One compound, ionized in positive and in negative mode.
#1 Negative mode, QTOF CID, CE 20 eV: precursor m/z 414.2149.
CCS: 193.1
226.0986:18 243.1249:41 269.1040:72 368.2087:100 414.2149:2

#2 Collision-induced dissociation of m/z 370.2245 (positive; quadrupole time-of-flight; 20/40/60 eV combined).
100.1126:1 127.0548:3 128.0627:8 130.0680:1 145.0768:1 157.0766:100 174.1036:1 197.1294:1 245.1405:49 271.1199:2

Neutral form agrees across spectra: 369.2167 from 414.2149 as [M+HCOO]-; 369.2172 from 370.2245 as [M+H]+.
Formula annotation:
C20H27N5O2
Main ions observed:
from the [M+HCOO]- precursor, 368.2087 C20H26N5O2-; 269.1040 C14H13N4O2-; 243.1249 C13H15N4O-; 226.0986 C13H12N3O-
Candidate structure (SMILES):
O=C(CCNC(=O)NC1CCCCC1)NCc1ccc(-c2ccn[nH]2)cc1
Molecule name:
3-[(cyclohexylcarbamoyl)amino]-N-{[4-(1H-pyrazol-5-yl)phenyl]methyl}propanamide
